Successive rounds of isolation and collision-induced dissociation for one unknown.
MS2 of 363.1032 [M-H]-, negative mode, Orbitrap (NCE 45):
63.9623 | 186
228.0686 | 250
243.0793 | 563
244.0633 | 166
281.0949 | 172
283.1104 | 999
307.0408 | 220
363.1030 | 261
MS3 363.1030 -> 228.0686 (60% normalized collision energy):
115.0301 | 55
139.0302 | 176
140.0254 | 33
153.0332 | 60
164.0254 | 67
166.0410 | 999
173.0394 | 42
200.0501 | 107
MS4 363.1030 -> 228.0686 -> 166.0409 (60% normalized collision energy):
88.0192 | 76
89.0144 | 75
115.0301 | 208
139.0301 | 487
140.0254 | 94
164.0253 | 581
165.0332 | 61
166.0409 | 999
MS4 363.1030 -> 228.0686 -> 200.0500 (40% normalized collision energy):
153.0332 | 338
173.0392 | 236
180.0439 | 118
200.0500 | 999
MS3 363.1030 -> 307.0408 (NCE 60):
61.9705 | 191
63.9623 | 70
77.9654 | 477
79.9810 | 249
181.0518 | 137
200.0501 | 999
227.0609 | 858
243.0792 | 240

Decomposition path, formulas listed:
C15H16FN6O2S- -(C4H9NO2S)-> C11H7FN5- -(CH2N)-> C10H5FN4-
Q: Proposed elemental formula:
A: C15H17FN6O2S
Q: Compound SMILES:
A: CC(C)(C)NS(=O)(=O)c1cncc(-c2cc(F)c3nc(N)nn3c2)c1
